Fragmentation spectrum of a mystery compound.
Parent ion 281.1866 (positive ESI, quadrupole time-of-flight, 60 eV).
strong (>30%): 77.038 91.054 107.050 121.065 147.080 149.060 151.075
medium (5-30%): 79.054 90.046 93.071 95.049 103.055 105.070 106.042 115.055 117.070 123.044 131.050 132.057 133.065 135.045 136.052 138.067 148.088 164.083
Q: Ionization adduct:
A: [M+H]+
Q: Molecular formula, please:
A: C15H24N2O3
Q: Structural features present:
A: amide; methoxy; primary amine; benzene ring
Q: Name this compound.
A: 2-amino-N-[1-(3,4-dimethoxyphenyl)propan-2-yl]-2-methylpropanamide
Q: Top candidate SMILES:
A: COc1ccc(CC(C)NC(=O)C(C)(C)N)cc1OC
